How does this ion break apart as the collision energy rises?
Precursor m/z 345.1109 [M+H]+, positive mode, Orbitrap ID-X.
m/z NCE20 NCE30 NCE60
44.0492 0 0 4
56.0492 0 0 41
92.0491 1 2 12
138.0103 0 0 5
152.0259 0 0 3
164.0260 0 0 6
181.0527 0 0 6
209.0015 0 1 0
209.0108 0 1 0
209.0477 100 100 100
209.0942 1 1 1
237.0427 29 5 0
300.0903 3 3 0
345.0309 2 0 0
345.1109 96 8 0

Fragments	237.0427 C11H10ClN2O2+, 209.0477 C10H10ClN2O+, 92.0491 C6H6N+, 56.0492 C3H6N+
Formula	C17H17ClN4O2
Smiles	n1cccc(CNC(=O)CN2CCN(c3cccc(Cl)c3)C2=O)c1
